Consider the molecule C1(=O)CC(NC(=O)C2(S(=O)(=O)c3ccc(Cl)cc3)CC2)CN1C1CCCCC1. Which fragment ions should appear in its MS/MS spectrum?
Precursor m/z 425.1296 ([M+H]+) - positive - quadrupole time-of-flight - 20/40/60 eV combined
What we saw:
strong (>30%): 84.045 [C4H6NO+] 166.124 [C10H16NO+] 425.131 [C20H26ClN2O4S+]
medium (5-30%): 138.995 242.989 [C10H8ClO3S+] 343.053
weak (<5%): 111.000 [C6H4Cl+] 260.015 [C10H11ClNO3S+]
Collision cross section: 200.0
